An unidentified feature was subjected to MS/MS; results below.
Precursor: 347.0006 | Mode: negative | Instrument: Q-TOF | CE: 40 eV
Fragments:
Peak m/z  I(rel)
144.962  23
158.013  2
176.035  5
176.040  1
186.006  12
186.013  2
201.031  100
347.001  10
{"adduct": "[M-H]-", "neutral_mass": "348.0068", "precursor_ion": "C16H9Cl2N2O3-", "formula": "C16H10Cl2N2O3", "smiles": "CN1C(=O)c2ccc(NC(=O)c3cc(Cl)cc(Cl)c3)cc2C1=O"}
